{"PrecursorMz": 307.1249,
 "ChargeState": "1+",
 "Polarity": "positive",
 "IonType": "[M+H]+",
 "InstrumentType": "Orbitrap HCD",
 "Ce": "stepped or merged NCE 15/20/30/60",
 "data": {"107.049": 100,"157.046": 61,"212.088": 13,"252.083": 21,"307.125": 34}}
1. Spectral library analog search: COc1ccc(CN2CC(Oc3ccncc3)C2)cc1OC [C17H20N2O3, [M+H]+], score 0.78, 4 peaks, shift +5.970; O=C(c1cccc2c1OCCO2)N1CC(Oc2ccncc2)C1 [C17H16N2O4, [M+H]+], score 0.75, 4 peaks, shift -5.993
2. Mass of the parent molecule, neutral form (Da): 306.1180
3. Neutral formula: C16H16F2N2O2
4. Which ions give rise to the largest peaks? 212.088 C11H12F2NO+, 157.046 C8H7F2O+, 107.049 C7H7O+
5. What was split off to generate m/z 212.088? C5H5NO
6. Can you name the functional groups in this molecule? tertiary amine, benzene ring, pyridine
7. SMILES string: FC(F)Oc1ccc(CN2CC(Oc3ccncc3)C2)cc1
